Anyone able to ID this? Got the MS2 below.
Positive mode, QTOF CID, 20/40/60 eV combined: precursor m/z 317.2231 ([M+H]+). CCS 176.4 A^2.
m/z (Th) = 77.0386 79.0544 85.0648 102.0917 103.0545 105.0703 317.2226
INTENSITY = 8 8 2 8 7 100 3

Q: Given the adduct [M+H]+, what is the neutral mass? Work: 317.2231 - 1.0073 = 316.2158 Da.
10 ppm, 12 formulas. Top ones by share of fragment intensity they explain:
C12H28N8S +0.2 ppm, 87%
C16H29FN2O3 -1.3 ppm, 13%
C19H28N2O2 +2.4 ppm, 100%
C12H25FN8O +7.2 ppm, 95%
C14H26F2N6 -9.1 ppm, 87%
Of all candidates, C19H28N2O2 explains the product ions best (+2.4 ppm, RDBE 7).
Interpreting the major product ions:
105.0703 C8H9+, loss of C11H20N2O2
103.0545 C8H7+, loss of C11H22N2O2
102.0917 C5H12NO+, loss of C14H17NO
79.0544 C6H7+, loss of C13H22N2O2
77.0386 C6H5+, loss of C13H24N2O2; phenyl
Substructure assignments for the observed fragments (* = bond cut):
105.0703 *C(C)c1ccccc1
103.0545 *C(C)c1ccccc1
102.0917 *NC1CCOCC1
79.0544 *c1ccccc1
Confirmed: CC(c1ccccc1)N(CC1CCC1)C(=O)NC1CCOCC1 (C19H28N2O2).
